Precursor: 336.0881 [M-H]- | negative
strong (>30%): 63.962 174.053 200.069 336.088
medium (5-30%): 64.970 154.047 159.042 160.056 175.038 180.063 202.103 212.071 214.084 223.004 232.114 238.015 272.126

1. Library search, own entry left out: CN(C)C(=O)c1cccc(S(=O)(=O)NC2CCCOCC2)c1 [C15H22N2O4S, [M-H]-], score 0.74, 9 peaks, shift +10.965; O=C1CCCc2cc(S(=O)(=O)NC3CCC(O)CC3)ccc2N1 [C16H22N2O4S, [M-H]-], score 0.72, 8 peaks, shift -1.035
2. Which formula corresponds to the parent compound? C14H18F3NO3S
3. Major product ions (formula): 223.004 C8H6F3O2S-; 159.042 C8H6F3-; 64.970 HO2S-; 63.962 O2S-
4. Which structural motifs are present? sulfonamide; benzene ring; trifluoromethyl
5. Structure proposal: C1CCC(NS(=O)(=O)c2ccc(C(F)(F)F)cc2C)CCO1
6. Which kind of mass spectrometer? Orbitrap ID-X
7. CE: NCE 45%
